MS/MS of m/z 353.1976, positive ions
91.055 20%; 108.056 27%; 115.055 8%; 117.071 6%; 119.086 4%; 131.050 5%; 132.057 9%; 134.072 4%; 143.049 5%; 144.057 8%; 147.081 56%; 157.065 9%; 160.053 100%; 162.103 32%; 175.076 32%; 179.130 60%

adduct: [M+H]+
candidate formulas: C20H24N4O2 (+1.1 ppm), C12H25F5N4O2 (+1.6 ppm), C19H28O6 (+4.9 ppm); 40 CHNOPSFCl formulas within 10 ppm
formula: C20H24N4O2
diagnostic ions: 91.055 = benzyl/tropylium
smiles: C1CN(c2cccnn2)CCC1NC(=O)C1CC1c1ccccc1OC
name: (1R,2R)-2-(2-methoxyphenyl)-N-[1-(pyridazin-3-yl)piperidin-4-yl]cyclopropane-1-carboxamide
instrument: Bruker timsTOF Pro 2
collision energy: 40 eV
ccs: 186.1
